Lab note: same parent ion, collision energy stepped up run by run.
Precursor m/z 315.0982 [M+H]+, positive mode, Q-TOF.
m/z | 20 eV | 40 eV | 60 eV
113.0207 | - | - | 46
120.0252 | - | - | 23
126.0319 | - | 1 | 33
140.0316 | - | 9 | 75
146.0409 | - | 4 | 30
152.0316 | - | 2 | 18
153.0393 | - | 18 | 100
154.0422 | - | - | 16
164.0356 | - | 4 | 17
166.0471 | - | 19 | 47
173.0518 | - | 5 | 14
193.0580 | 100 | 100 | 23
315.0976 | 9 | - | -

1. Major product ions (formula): 193.0580 C10H7F2N2+, 113.0207 C6H3F2+
2. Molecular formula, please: C14H16F2N2O2S
3. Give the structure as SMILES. CC(C)CS(=O)(=O)Cc1ccn(-c2ccc(F)cc2F)n1
